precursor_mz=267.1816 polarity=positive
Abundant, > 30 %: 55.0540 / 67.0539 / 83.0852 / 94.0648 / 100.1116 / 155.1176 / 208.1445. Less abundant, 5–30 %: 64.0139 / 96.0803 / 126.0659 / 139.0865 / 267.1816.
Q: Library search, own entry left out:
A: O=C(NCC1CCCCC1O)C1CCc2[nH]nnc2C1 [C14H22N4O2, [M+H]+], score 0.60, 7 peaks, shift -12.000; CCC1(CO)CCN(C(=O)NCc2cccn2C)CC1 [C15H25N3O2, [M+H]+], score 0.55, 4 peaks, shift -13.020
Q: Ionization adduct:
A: [M+H]+
Q: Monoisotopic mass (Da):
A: 266.1743
Q: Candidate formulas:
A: C13H22N4O2 (+0.2 ppm), C8H23ClN8 (+3.4 ppm), C10H23FN4O3 (-4.1 ppm)
Q: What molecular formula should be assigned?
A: C13H22N4O2
Q: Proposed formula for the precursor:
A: C13H23N4O2+
Q: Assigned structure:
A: c1c(C2CC2)nnn1CC(=O)NCC(O)CC(C)C
Q: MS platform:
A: Orbitrap ID-X
Q: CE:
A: 30% (normalized)
